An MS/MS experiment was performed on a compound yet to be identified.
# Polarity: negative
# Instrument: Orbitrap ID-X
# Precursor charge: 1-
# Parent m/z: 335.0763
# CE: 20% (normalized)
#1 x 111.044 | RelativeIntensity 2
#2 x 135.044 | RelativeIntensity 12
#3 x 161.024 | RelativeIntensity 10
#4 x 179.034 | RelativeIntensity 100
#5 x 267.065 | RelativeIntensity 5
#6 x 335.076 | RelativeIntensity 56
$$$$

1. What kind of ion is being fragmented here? [M-H]-
2. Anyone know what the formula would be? C16H16O8
3. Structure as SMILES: O=C(C=Cc1ccc(O)c(O)c1)OC1CC(C(=O)O)=CC(O)C1O
4. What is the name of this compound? 5-O-Caffeoylshikimic acid
